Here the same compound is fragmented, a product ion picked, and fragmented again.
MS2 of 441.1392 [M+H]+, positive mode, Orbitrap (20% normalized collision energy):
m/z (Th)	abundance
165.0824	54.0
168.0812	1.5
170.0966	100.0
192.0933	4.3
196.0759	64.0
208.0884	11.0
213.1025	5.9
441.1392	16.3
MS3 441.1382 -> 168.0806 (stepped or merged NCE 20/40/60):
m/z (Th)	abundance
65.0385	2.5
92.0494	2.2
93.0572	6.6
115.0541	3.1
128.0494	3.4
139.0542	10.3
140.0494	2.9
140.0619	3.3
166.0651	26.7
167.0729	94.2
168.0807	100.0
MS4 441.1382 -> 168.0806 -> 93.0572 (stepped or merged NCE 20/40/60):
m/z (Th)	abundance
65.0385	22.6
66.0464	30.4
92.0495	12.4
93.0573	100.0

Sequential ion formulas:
C22H22FN4O3S+ -(C10H12FN3O3S)-> C12H10N+ -(C6H3)-> C6H7N+
1. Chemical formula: C22H21FN4O3S
2. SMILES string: CN1c2ccc(F)cc2N(CCNC(=O)N(c2ccccc2)c2ccccc2)S1(=O)=O
